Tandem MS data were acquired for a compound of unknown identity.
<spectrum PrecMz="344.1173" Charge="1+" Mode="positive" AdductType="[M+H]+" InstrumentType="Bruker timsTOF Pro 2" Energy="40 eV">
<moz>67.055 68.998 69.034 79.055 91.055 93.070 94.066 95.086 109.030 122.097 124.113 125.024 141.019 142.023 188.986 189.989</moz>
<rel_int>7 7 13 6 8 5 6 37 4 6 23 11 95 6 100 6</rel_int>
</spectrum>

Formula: C15H21NO6S
Smiles: COCC1(C2CCC2)CN(S(=O)(=O)c2cc(C(=O)O)oc2C)C1
